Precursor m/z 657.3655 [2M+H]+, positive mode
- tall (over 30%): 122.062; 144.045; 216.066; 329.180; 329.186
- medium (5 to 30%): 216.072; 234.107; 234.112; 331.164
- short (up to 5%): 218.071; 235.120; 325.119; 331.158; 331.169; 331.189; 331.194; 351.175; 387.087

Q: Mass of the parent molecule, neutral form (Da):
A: 328.1787
Q: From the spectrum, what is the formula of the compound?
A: C19H24N2O3
Q: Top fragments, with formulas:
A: 329.186 C19H25N2O3+, 234.112 C13H16NO3+, 216.066 C12H10NO3+, 144.045 C9H6NO+, 122.062 C7H8NO+
Q: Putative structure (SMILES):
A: COc1cc2c(cc1OC)CCN(C(=O)c1ccc(C)n1C)CC2
Q: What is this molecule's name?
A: 3-(1,5-dimethyl-1H-pyrrole-2-carbonyl)-7,8-dimethoxy-2,3,4,5-tetrahydro-1H-3-benzazepine
Q: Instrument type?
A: Bruker timsTOF Pro 2
Q: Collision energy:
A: 40 eV
Q: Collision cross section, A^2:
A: 250.6
